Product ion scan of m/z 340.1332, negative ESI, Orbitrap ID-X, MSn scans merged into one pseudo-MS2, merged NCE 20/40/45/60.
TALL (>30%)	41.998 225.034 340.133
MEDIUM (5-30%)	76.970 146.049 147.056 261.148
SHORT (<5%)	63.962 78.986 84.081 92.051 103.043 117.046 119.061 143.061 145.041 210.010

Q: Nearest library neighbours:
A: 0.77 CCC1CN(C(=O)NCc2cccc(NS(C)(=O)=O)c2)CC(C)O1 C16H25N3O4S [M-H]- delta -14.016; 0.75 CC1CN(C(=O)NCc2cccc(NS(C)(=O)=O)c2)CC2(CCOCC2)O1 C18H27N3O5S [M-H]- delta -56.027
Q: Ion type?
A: [M-H]-
Q: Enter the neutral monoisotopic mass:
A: 341.1409
Q: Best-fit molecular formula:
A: C15H23N3O4S
Q: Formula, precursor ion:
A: C15H22N3O4S-
Q: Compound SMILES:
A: CC1CN(C(=O)NCc2cccc(NS(C)(=O)=O)c2)CCCO1
